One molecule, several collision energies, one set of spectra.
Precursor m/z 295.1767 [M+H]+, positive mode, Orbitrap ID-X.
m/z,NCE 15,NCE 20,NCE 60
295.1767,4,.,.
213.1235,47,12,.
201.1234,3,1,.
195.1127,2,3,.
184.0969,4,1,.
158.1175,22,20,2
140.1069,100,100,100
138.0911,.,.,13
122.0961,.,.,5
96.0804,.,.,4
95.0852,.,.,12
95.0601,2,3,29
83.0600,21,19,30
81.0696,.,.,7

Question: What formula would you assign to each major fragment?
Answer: 213.1235 C10H17N2O3+; 158.1175 C8H16NO2+; 140.1069 C8H14NO+; 138.0911 C8H12NO+; 95.0852 C7H11+; 95.0601 C5H7N2+; 83.0600 C4H7N2+
Question: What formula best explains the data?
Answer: C14H22N4O3
Question: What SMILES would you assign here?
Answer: Cc1[nH]ncc1CNC(=O)N1CCCCC1CCC(=O)O
